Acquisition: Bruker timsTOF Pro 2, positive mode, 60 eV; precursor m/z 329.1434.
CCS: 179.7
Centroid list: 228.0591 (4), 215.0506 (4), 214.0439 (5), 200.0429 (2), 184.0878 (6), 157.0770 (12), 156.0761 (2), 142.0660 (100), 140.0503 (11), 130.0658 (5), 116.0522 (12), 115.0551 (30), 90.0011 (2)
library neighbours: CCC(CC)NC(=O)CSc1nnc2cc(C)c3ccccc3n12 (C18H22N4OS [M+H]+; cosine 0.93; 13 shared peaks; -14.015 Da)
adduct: [M+H]+
candidate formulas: C9H22ClFN8S (+0.2 ppm), C17H20N4OS (+1.0 ppm), C22H17FN2 (-4.4 ppm), C11H25ClN4O3S (+7.7 ppm); 48 CHNOPSFCl formulas within 10 ppm
formula: C17H20N4OS
precursor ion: C17H21N4OS+
groups: amide, thioether, benzene ring, pyridine
smiles: CCC(C)NC(=O)CSc1nnc2cc(C)c3ccccc3n12
